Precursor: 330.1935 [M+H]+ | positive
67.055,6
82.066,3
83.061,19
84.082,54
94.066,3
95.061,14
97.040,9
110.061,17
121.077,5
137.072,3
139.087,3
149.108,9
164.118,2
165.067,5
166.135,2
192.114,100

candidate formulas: C9H25ClFN9O (+2.3 ppm), C17H23N5O2 (+3.2 ppm), C9H28ClN9S (-4.5 ppm), C14H24F5N3 (-8.6 ppm), C22H23N3 (-9.0 ppm); 25 CHNOPSFCl formulas within 10 ppm
formula: C17H23N5O2
diagnostic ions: 84.082 = tetrahydropyridinium (piperidine type)
smiles: Cc1cnn(C2CCCN(C(=O)Nc3c(C)noc3C3CC3)C2)c1
instrument: Bruker timsTOF Pro 2
collision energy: 40 eV
